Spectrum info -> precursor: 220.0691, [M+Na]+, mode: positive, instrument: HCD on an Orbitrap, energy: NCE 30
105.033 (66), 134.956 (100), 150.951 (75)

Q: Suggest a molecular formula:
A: C8H11N3O3
Q: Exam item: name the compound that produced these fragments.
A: 2-{3-oxo-2H,3H,5H,6H,7H,8H-[1,2,4]triazolo[4,3-a]pyridin-2-yl}acetic acid
Q: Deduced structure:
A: O=C(O)Cn1nc2n(c1=O)CCCC2
